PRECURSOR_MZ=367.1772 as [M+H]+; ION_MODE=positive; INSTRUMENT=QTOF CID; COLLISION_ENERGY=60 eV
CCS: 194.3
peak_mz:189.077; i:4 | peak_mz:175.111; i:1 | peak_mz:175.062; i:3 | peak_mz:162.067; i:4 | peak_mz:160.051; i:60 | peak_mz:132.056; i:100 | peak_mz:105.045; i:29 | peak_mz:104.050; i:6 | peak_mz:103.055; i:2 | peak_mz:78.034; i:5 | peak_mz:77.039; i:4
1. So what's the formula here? C20H22N4O3
2. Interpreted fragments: 162.067 C8H8N3O+, 160.051 C8H6N3O+, 132.056 C7H6N3+
3. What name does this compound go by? 3-{[6-methyl-1-(propan-2-yl)-1H-pyrazolo[3,4-b]pyridin-5-yl]formamido}-2-phenylpropanoic acid
4. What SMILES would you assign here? Cc1nc2c(cnn2C(C)C)cc1C(=O)NCC(C(=O)O)c1ccccc1
